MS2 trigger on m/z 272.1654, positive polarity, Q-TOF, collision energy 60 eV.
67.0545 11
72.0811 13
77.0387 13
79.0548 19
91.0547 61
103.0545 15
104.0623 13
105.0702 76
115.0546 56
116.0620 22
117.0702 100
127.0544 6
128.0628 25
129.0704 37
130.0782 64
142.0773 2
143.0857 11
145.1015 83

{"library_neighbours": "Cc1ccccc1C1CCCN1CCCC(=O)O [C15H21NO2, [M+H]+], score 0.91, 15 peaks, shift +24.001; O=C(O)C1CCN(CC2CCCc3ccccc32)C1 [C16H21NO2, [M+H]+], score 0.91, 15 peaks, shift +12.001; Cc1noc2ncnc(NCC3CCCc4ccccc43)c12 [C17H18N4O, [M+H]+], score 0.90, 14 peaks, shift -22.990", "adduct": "[M+H-NH3]+", "formula": "C17H24N2O2", "precursor_ion": "C17H22NO2+", "fragments": "145.1015 C11H13+, 130.0782 C10H10+, 117.0702 C9H9+, 105.0702 C8H9+, 91.0547 C7H7+", "smiles": "CC(C)(CNC(=O)Cc1ccc2c(c1)CCCC2)C(N)=O"}
